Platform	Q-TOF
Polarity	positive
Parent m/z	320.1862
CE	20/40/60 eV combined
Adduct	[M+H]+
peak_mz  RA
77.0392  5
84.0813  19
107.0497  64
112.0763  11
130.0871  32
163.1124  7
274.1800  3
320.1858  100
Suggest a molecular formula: C18H25NO4. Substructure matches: carboxylic acid, amide, benzene ring, pyrrolidine. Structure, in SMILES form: CC(C)COc1ccc(CC(=O)N2CCC(C)(C(=O)O)C2)cc1.
